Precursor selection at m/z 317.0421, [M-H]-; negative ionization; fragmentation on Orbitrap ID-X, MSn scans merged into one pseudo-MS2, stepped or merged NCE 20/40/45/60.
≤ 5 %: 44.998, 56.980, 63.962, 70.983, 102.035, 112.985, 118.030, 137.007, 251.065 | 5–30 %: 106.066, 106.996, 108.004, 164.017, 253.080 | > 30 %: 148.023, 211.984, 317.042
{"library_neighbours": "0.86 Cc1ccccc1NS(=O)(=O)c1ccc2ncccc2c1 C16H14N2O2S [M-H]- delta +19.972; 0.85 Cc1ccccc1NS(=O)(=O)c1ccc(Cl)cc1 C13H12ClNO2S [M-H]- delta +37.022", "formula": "C15H14N2O2S2", "fragments": "211.984 C8H6NO2S2-, 148.023 C8H6NS-, 106.066 C7H8N-", "smiles": "s1c(C)nc2ccc(S(=O)(=O)Nc3ccccc3C)cc12"}
